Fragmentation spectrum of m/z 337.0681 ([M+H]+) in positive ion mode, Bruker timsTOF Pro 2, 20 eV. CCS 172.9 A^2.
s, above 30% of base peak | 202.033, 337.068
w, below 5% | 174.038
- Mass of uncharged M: 336.0602
- Seeing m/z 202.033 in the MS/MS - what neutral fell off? C4H9NO2S
- Candidate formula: C15H16N2O3S2
- How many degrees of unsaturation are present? 9
- Proposed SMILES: Cc1nc(-c2cccc(C(=O)NC3CCS(=O)(=O)C3)c2)cs1
